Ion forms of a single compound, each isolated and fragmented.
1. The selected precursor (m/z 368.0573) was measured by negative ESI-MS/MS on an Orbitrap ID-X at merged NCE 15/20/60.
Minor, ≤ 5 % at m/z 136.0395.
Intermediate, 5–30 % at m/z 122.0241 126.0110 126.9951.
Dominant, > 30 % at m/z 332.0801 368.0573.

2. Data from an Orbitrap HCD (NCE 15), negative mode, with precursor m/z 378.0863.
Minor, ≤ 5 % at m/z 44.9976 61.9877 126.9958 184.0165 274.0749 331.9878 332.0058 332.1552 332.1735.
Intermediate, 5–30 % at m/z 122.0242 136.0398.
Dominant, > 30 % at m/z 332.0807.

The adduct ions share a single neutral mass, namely 333.0879 from 368.0573 as [M+Cl]-, 333.0881 from 378.0863 as [M+HCOO]-.
{"formula": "C16H16ClN3O3", "fragments": "from the [M+Cl]- precursor, 332.0801 C16H15ClN3O3-, 126.9951 C6H4ClO-", "smiles": "O=C(COc1ccccc1Cl)NCCNC(=O)c1cccnc1"}
